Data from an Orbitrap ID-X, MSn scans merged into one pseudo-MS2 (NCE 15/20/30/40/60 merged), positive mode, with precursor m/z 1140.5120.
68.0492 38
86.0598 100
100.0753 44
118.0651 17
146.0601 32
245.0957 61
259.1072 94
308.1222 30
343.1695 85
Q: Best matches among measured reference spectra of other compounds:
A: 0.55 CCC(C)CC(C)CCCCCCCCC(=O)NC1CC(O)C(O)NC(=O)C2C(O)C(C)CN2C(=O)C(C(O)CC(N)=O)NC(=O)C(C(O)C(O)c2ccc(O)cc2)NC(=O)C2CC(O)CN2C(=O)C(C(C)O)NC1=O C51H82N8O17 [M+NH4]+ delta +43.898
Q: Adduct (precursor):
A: [M+H]+
Q: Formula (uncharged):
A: C58H73N7O17
Q: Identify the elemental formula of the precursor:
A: C58H74N7O17+
Q: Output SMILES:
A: CCCCCOc1ccc(-c2ccc(-c3ccc(C(=O)NC4CC(O)C(O)NC(=O)C5C(O)C(C)CN5C(=O)C(C(C)O)NC(=O)C(C(O)C(O)c5ccc(O)cc5)NC(=O)C5CC(O)CN5C(=O)C(C(C)O)NC4=O)cc3)cc2)cc1
Q: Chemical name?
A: Anidulafungin
